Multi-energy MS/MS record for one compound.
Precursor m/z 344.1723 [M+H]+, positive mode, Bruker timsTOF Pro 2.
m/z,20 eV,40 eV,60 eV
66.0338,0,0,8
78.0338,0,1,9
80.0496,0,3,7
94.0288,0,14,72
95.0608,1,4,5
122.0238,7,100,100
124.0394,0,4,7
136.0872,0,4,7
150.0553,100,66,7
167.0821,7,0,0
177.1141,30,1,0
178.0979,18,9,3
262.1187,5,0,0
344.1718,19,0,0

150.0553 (C8H8NO2+) rules the low-energy spectrum, and 122.0238 (C6H4NO2+) rules the high-energy one.
- Product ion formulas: 178.0979 C9H12N3O+; 177.1141 C9H13N4+; 150.0553 C8H8NO2+; 122.0238 C6H4NO2+; 94.0288 C5H4NO+
- Which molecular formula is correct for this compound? C17H21N5O3
- Give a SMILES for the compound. CCOc1ncccc1C(=O)NC1CCC(=O)NC1c1ccnn1C
